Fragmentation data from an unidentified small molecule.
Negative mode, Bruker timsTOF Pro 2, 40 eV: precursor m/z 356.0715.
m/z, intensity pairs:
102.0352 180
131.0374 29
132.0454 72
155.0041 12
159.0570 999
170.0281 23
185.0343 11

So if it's [M-H]-, the molecule itself is 356.0715 + 1.0073 = 357.0788 Da.
Of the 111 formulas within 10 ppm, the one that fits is C17H15N3O4S (+1.3 ppm, RDBE 12).
Top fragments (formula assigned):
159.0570 C9H7N2O-, loss of C8H7NO3S
132.0454 C8H6NO-, loss of C9H8N2O3S
102.0352 C7H4N-, loss of C10H10N2O4S
Annotated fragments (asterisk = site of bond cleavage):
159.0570 *Cc1n[nH]c(=O)c2ccccc12
132.0454 *CC(=O)Nc1ccc(*)cc1
ID: CS(=O)(=O)c1ccc(NC(=O)Cc2n[nH]c(=O)c3ccccc23)cc1  FORMULA: C17H15N3O4S
